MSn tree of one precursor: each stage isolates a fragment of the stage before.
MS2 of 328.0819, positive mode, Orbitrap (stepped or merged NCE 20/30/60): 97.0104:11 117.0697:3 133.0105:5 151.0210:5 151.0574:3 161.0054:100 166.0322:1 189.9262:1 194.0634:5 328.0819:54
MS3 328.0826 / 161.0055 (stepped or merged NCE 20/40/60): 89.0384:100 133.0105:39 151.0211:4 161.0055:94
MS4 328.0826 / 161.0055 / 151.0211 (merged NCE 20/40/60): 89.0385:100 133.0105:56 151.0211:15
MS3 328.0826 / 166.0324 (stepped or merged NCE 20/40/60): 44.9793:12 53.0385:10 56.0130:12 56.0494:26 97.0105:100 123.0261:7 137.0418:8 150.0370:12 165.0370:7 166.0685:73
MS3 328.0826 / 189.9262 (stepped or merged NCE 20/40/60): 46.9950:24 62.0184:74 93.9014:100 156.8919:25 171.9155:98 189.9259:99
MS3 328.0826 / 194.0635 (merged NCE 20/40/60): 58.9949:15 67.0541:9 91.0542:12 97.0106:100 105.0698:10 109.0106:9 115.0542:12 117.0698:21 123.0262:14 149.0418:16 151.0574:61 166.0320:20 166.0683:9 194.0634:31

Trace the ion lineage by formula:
C18H18NOS2+, minus C9H13NS gives C9H5OS+
C18H18NOS2+, minus C10H10S gives C8H8NOS+
C18H18NOS2+, minus C8H6S gives C10H12NOS+
ADDUCT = [M+H]+
FORMULA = C18H17NOS2
SMILES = C1CN(C(=O)c2cc3ccccc3s2)CCC1c1ccsc1
